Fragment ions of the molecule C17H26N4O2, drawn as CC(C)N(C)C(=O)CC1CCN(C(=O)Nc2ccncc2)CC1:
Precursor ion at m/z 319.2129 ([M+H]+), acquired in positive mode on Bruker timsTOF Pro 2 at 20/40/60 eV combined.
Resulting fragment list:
Small peaks [up to 5%] | 74.097,83.050,225.161
Mid-size peaks [5 to 30%] | 82.066,182.155
Big peaks [over 30%] | 121.040,126.092,199.182
